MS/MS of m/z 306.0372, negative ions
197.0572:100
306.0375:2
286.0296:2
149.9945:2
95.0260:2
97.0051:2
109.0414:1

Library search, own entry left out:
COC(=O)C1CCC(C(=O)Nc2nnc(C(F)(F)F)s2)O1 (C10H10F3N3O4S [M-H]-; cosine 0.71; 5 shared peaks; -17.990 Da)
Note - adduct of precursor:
[M-H]-
Neutral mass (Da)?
307.0438
What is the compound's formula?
C10H11F2N3O4S
Suggested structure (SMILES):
COC(=O)C1CCC(C(=O)Nc2nnc(C(F)F)s2)O1
Instrument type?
Bruker timsTOF Pro 2
Energy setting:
40 eV
CCS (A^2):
161.1
